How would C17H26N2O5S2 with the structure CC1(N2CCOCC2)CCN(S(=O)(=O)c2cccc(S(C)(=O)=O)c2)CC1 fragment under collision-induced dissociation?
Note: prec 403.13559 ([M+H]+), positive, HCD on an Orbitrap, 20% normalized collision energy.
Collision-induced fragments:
403.13528,100 [C17H27N2O5S2+]
316.06696,36 [C13H18NO4S2+]
248.00442,8 [C8H10NO4S2+]
88.07536,86 [C4H10NO+]
